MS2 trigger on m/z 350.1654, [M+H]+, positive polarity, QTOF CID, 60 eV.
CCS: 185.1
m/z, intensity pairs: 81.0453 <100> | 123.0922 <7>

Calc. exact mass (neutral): 349.1572. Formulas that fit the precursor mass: C11H18F3N9O (-1.5 ppm), C16H23N5O2S (+2.5 ppm), C13H27ClF3N3S (+4.3 ppm), C13H24F5N3S (-8.6 ppm); 52 CHNOPSFCl formulas within 10 ppm. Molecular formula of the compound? C16H23N5O2S. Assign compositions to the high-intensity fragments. 123.0922 C7H11N2+, 81.0453 C4H5N2+. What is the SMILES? CC(C)n1cc(CN2CCN(S(=O)(=O)c3cccnc3)CC2)cn1.
